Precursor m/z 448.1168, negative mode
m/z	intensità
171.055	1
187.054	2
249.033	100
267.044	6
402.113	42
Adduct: [M+HCOO]-
Formula: C19H21N3O5S
Neutral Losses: CH2O2 (formic acid from the adduct) to 402.113
Smiles: c1cccc2nc(CS(C)(=O)=O)n(CC(=O)N3CCOCC3c3ccco3)c12
Name: 1-[3-(furan-2-yl)morpholin-4-yl]-2-[2-(methanesulfonylmethyl)-1H-1,3-benzodiazol-1-yl]ethan-1-one
Instrument: Bruker timsTOF Pro 2
Collision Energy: 20 eV
